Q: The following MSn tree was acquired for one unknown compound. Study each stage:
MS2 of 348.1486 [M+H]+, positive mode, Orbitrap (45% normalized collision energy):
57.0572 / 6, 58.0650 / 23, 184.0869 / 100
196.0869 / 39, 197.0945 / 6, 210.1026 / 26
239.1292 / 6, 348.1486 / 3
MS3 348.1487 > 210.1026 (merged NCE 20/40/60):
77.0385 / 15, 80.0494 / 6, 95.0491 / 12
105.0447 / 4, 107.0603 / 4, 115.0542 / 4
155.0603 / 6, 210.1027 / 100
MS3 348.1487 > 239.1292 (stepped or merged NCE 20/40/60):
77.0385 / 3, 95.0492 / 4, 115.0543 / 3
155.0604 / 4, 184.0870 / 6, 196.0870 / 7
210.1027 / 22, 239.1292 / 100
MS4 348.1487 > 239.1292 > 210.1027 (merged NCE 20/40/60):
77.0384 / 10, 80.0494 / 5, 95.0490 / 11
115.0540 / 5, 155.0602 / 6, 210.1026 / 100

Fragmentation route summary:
C16H22N5O2S+ -(C3H10N2O2S)-> C13H12N3+
C16H22N5O2S+ -(C2H7NO2S)-> C14H15N4+ -(CH3N)-> C13H12N3+
What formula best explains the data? C16H21N5O2S. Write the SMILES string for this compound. CN(C)S(=O)(=O)N(C)C1CN(c2ccc(-c3ccccc3)nn2)C1.
